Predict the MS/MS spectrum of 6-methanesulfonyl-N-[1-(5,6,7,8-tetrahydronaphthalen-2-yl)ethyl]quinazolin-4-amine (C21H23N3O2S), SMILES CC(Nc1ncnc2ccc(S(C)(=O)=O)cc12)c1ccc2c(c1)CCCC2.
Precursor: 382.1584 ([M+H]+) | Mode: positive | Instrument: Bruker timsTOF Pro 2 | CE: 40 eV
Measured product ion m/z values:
115.055 (2), 117.071 (21), 131.087 (10), 145.064 (19), 159.118 (100), 224.050 (95)
Collision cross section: 202.1
